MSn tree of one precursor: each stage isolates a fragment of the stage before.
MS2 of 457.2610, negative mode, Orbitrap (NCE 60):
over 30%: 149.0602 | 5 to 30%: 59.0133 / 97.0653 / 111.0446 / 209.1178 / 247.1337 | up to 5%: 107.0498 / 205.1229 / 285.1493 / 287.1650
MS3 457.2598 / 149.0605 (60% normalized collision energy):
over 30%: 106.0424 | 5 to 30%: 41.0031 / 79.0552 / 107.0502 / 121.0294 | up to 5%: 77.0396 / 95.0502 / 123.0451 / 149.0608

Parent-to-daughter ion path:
C27H37O6-, minus C18H28O4 gives C9H9O2-
adduct	[M-H]-
formula	C27H38O6
np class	Terpenoids > Triterpenoids > Lanostane, Tirucallane and Euphane triterpenoids
name	lucidenic acid A
smiles	CC12CC(=O)C3=C(C(O)CC4C(C)(C)C(=O)CCC34C)C1(C)C(=O)CC2C(C)CCC(=O)O
